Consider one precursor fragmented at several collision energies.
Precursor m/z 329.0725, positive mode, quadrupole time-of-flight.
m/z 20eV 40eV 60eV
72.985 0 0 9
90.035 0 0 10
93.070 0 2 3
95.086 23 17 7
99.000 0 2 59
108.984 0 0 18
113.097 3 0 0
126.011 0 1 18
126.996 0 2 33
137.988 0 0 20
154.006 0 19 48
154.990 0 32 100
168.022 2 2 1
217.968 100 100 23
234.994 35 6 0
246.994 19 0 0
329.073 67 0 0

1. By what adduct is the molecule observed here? [M+H]+
2. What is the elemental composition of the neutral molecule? C14H17ClN2O3S
3. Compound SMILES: NS(=O)(=O)c1ccc(C(=O)N2CC3CCCCC32)c(Cl)c1
